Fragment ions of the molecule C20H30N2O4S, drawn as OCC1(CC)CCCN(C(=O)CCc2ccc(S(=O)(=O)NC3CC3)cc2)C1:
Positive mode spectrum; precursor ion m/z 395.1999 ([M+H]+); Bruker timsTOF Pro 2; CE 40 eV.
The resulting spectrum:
x 98.097; rel_int 0.03 / x 109.102; rel_int 0.06 / x 124.113; rel_int 0.16 / x 126.128; rel_int 1.00 / x 133.066; rel_int 0.08 / x 144.139; rel_int 0.44 / x 146.097; rel_int 0.03 / x 160.114; rel_int 0.03 / x 170.118; rel_int 0.06 / x 272.165; rel_int 0.06 / x 274.181; rel_int 0.04 / x 338.142; rel_int 0.04
Ion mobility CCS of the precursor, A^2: 188.2
